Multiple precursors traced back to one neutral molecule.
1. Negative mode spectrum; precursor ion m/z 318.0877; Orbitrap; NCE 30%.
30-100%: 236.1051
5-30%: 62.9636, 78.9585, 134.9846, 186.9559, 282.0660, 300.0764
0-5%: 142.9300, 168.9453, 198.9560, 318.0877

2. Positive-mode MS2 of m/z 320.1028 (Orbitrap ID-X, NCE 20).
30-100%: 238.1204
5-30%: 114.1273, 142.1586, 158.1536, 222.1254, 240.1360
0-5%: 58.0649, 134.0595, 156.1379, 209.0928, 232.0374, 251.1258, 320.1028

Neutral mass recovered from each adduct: 319.0950 from 318.0877 as [M-H]-, 319.0955 from 320.1028 as [M+H]+.
Q: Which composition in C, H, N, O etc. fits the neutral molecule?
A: C9H23NO7P2
Q: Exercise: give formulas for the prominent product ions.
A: from the [M+H]+ precursor, 238.1204 C9H21NO4P+; 222.1254 C9H21NO3P+; 158.1536 C9H20NO+; 142.1586 C9H20N+; 114.1273 C7H16N+
Q: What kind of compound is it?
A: Organic acids and derivatives > Organic phosphonic acids and derivatives > Bisphosphonates
Q: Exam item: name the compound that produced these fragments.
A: Ibandronic Acid
Q: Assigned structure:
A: CCCCCN(C)CCC(O)(P(=O)(O)O)P(=O)(O)O
